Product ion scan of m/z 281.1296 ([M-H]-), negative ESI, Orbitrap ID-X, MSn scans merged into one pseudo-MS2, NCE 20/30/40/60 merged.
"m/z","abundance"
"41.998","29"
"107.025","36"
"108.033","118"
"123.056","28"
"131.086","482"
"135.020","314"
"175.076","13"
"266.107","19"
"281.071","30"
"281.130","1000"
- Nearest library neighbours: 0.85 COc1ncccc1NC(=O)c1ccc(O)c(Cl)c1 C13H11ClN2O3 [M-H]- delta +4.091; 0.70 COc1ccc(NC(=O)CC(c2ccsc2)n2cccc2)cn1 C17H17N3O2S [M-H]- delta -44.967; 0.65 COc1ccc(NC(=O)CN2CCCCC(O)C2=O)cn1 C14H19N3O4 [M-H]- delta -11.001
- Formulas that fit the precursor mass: C17H18N2O2 (+0.2 ppm), C10H18N8S (-2.3 ppm), C14H22ClF3 (+2.4 ppm), C12H21F3N2S (-3.1 ppm), C12H19ClN6 (+3.2 ppm); 12 CHNOPSFCl formulas within 5 ppm
- Identify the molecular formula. C17H18N2O2
- Hallmark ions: 41.998 = cyanate
- rdbe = 10
- Predicted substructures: amide; methoxy; benzene ring; pyridine
- Compound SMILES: COc1ccc(NC(=O)C(c2ccccc2)C2CC2)cn1
